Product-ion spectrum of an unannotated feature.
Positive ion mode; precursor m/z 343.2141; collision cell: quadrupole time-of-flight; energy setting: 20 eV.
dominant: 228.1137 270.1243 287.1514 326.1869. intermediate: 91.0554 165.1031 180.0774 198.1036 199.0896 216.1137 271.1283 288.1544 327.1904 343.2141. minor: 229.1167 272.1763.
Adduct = [M+H]+
Formula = C19H26N4O2
Smiles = Cc1cc(C(=O)N(CCC(N)=O)Cc2ccccc2)nn1C(C)(C)C
Name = 3-[N-benzyl-1-(1-tert-butyl-5-methyl-1H-pyrazol-3-yl)formamido]propanamide
